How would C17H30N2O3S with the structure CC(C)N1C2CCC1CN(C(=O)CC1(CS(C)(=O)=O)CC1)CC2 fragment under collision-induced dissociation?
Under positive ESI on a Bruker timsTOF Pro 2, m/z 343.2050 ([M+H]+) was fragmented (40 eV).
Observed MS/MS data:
strong (>30%): 110.0974 [C7H12N+] 153.1035 [C8H13N2O+] 169.1711 [C10H21N2+] 343.2062 [C17H31N2O3S+]
medium (5-30%): 84.0815 [C5H10N+] 98.0967 [C6H12N+] 112.1128 [C7H14N+] 124.1134 [C8H14N+] 126.1287 [C8H16N+] 127.1236 [C7H15N2+] 147.0484 [C6H11O2S+] 152.1444 [C10H18N+] 175.0436 [C7H11O3S+] 195.1502 [C11H19N2O+] 216.1059 [C10H18NO2S+] 221.1661 [C13H21N2O+] 235.1811 [C14H23N2O+] 249.1971 [C15H25N2O+] 263.2127 [C16H27N2O+] 301.1591 [C14H25N2O3S+]
